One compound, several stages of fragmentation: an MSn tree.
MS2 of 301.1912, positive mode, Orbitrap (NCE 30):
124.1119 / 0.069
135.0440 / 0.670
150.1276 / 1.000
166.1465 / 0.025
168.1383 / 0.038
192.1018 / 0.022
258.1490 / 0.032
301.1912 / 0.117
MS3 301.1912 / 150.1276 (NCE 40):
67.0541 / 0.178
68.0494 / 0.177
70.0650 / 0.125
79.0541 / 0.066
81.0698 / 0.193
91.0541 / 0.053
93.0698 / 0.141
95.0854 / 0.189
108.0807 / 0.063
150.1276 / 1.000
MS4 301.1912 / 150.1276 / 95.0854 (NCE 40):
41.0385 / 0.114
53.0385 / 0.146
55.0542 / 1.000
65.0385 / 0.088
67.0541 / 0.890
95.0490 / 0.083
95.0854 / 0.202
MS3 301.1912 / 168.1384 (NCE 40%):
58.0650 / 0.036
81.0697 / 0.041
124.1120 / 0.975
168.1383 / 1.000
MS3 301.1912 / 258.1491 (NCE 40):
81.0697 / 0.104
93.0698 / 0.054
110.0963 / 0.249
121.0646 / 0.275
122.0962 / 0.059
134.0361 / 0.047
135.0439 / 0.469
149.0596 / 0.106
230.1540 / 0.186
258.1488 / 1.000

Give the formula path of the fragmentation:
C18H25N2O2+, minus C8H9NO2 gives C10H16N+, minus C3H5N gives C7H11+
C18H25N2O2+, minus C2H5N gives C16H20NO2+
Question: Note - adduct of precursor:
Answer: [M+H]+
Question: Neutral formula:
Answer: C18H24N2O2
Question: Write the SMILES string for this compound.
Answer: COc1ccccc1C(=O)N1CC(N2CC3CCCC3C2)C1
